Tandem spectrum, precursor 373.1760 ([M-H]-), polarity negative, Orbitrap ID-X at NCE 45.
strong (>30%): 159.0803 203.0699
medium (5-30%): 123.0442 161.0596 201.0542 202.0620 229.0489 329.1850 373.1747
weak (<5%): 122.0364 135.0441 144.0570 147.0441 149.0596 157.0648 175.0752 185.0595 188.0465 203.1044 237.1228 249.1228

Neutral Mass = 374.1842
Precursor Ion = C20H25N2O5-
Fragments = 329.1850 C19H25N2O3-; 229.0489 C13H9O4-; 203.0699 C12H11O3-; 202.0620 C12H10O3-; 201.0542 C12H9O3-; 188.0465 C11H8O3-; 161.0596 C10H9O2-; 159.0803 C11H11O-
Formula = C20H26N2O5
Rdbe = 9
Groups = amide, phenol, tertiary amine, benzene ring, morpholine
Smiles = Cc1c(CC(=O)NCCCN2CCOCC2)c(=O)oc2c(C)c(O)ccc12
